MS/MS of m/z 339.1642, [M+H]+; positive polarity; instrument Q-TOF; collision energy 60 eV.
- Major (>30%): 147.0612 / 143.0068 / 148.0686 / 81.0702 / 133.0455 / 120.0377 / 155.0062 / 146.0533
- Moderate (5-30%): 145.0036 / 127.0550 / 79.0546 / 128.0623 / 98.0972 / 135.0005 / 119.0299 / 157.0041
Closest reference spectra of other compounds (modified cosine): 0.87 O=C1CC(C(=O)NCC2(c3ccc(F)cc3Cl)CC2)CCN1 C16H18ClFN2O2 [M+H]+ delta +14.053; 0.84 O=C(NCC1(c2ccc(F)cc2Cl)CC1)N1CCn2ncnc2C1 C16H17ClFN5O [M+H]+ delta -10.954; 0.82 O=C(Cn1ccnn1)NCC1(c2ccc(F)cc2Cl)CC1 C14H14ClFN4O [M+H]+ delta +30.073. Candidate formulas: C14H25F2N2O3P (-0.5 ppm), C18H24ClFN2O (+2.4 ppm), C9H20F2N10S (+2.4 ppm), C15H22N4O5 (-6.2 ppm), C11H20F6N4O (+8.3 ppm); 46 CHNOPSFCl formulas within 10 ppm. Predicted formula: C18H24ClFN2O. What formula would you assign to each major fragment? 155.0062 C8H5ClF+, 148.0686 C10H9F+, 147.0612 C10H8F+, 146.0533 C10H7F+, 143.0068 C7H5ClF+, 133.0455 C9H6F+, 120.0377 C8H5F+, 81.0702 C6H9+. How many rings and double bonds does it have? 7. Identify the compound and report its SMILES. CC(=O)NC1CCC(NCC2(c3ccc(F)cc3Cl)CC2)CC1.
